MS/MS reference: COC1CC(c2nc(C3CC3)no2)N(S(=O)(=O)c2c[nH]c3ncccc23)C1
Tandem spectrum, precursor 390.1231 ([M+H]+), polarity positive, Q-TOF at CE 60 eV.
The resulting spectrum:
68.0502 <4>; 78.0346 <5>; 90.0344 <3>; 100.0761 <9>; 105.0455 <2>; 117.0456 <26>; 133.0404 <100>; 181.0078 <8>
Ion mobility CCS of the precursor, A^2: 187.8
